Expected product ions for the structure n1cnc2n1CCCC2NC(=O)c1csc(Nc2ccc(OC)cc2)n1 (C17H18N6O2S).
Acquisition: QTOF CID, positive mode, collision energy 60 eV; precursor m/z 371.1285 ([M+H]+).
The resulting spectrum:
moz:77.039 height:10.7 annotation:C6H5+
moz:92.027 height:3.5
moz:107.050 height:10.6 annotation:C7H7O+
moz:109.011 height:4.2
moz:120.047 height:26.2
moz:122.006 height:7.3
moz:122.072 height:52.7 annotation:C6H8N3+
moz:134.007 height:4.9
moz:134.061 height:27.6
moz:135.059 height:3.4
moz:148.994 height:7.9
moz:150.001 height:54.1 annotation:C7H4NOS+
moz:162.025 height:7.7 annotation:C8H6N2S+
moz:164.018 height:27.4 annotation:C8H6NOS+
moz:165.025 height:100.0
moz:174.026 height:11.2 annotation:C9H6N2S+
moz:178.032 height:4.8
moz:190.020 height:21.6 annotation:C7H4N5S+
moz:205.043 height:18.3 annotation:C10H9N2OS+
Ion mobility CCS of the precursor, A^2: 194.1
